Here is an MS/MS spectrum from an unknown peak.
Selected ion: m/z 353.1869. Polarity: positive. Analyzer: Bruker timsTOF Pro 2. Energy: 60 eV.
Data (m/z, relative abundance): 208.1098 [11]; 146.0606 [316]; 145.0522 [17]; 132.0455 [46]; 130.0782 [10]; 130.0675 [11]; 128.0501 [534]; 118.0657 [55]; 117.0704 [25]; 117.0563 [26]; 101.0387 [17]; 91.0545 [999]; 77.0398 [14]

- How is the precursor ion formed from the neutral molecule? [M+H]+
- Composition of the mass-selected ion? C21H25N2O3+
- What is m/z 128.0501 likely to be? C9H6N+
- Which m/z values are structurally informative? 91.0545 = benzyl/tropylium
- Which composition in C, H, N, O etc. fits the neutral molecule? C21H24N2O3
- Notes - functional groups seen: amide; lactam; alcohol; benzene ring
- Canonical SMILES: CC(C)(O)CN(Cc1ccccc1)C(=O)CC1C(=O)Nc2ccccc21
- Name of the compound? N-benzyl-N-(2-hydroxy-2-methylpropyl)-2-(2-oxo-2,3-dihydro-1H-indol-3-yl)acetamide
